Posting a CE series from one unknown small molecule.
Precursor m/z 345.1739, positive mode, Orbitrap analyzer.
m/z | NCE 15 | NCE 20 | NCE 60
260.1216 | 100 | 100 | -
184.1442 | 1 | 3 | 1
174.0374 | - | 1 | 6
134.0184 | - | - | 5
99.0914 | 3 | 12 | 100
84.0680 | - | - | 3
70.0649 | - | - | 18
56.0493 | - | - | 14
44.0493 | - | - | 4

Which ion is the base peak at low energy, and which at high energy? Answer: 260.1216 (C14H18N3S+) and 99.0914 (C5H11N2+), respectively.
Q: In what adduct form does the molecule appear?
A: [M+H]+
Q: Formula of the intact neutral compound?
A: C18H24N4OS
Q: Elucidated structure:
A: CC(C)NC(=O)N1CCN(Cc2nc(-c3ccccc3)cs2)CC1
